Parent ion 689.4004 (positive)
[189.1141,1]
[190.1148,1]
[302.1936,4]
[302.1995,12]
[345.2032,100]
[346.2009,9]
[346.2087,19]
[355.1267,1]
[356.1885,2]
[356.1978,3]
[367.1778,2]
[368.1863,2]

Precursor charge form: [2M+H]+
What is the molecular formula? C17H24N6O2
Identify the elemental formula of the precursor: C34H49N12O4+
Determine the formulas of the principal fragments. 345.2032 C17H25N6O2+
2D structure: c1(Cn2cncn2)ccc(CNC(=O)C(CC(C)C)NC(N)=O)cc1
Instrument: Bruker timsTOF Pro 2
Energy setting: 20 eV
CCS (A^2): 252.2
